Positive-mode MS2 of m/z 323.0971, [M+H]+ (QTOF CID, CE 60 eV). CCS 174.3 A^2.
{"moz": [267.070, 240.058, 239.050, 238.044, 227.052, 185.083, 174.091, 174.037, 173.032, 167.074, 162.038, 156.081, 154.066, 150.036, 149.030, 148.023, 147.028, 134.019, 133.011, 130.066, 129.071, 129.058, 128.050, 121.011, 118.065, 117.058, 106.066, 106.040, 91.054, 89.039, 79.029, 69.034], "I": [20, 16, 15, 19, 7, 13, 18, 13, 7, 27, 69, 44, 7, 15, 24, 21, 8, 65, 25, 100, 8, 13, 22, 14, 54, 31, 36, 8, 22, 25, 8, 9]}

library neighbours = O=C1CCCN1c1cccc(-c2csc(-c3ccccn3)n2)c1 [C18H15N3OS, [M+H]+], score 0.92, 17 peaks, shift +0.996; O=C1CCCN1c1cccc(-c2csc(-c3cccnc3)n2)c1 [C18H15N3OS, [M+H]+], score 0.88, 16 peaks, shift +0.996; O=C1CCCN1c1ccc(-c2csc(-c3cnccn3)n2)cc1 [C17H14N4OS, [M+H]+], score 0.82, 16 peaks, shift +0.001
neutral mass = 322.0888
formula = C17H14N4OS
smiles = c1cc(-c2csc(-c3cnccn3)n2)cc(N2CCCC2=O)c1
